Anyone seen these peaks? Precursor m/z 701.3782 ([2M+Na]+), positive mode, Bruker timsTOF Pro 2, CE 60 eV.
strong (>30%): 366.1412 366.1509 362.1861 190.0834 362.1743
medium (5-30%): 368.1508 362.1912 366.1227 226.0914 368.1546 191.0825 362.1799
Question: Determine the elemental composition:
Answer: C20H25N3O2
Question: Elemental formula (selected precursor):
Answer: C40H50N6NaO4+
Question: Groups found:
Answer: urea; benzene ring; pyridine
Question: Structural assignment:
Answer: CC(c1ccncc1)N(C)C(=O)NCc1ccccc1OCC1CC1
